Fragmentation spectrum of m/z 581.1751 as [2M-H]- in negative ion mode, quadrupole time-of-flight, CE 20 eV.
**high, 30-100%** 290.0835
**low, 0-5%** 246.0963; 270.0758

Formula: C15H14FNO4
Smiles: CCc1cc(C)c(C(=O)Nc2cc(C(=O)O)ccc2F)o1
